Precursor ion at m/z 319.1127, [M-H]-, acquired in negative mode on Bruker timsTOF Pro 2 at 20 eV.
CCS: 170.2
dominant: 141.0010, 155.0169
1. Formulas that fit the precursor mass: C24H16O (-0.4 ppm), C16H20N2O3S (+1.6 ppm), C13H18F2N2O5 (+5.0 ppm), C9H23ClFN4O3P (+6.1 ppm), C13H24N2O3S2 (-8.9 ppm); 55 CHNOPSFCl formulas within 10 ppm
2. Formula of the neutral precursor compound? C16H20N2O3S
3. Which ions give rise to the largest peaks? 155.0169 C7H7O2S-, 141.0010 C6H5O2S-
4. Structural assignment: CCC(CS(=O)(=O)c1ccccc1)NC(=O)c1cccn1C
